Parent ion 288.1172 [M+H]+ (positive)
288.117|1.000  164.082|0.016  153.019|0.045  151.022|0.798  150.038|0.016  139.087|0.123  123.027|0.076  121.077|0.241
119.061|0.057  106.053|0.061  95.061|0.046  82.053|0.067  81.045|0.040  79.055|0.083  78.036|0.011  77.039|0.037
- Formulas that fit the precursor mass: C9H16F3N3O4 (+2.2 ppm), C15H17N3OS (+2.4 ppm), C13H19FNO3P (+4.4 ppm); 29 CHNOPSFCl formulas within 10 ppm
- Proposed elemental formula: C15H17N3OS
- Fragment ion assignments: 151.022 C8H7OS+, 123.027 C7H7S+, 121.077 C7H9N2+
- Which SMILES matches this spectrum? c1cnc2n1CC(NC(=O)c1cc3c(s1)CCC3)CC2
- Which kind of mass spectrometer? Bruker timsTOF Pro 2
- Collision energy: stepped 20/40/60 eV
- Collision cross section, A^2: 171.3
